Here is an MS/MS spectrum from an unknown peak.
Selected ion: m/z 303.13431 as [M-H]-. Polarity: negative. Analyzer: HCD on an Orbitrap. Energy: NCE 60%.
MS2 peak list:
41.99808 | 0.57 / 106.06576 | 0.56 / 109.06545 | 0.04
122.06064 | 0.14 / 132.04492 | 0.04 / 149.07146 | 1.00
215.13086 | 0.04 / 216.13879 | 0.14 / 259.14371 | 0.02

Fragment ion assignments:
216.13879 C14H18NO-; 149.07146 C8H9N2O-; 132.04492 C8H6NO-; 122.06064 C7H8NO-; 109.06545 C7H9O-; 106.06576 C7H8N-; 41.99808 CNO-
Composition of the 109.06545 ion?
C7H9O-
Neutral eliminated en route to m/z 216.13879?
C2HNO3
Which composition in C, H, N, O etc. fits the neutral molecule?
C16H20N2O4
rdbe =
8
Which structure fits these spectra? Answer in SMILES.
NC(=O)Cc1ccc(NC(=O)C2CCCC(C(=O)O)C2)cc1
